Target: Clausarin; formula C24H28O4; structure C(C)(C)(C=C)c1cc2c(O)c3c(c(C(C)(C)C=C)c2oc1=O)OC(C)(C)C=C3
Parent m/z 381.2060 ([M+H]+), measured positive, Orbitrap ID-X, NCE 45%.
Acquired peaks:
339.159 (62, C21H23O4+), 325.144 (97, C20H21O4+), 297.149 (32, C19H21O3+), 297.112 (54, C18H17O4+), 283.097 (99, C17H15O4+), 269.081 (100, C16H13O4+), 257.081 (42), 255.101 (44, C16H15O3+), 241.086 (73, C15H13O3+), 161.060 (70), 147.044 (54), 69.070 (78, C5H9+)
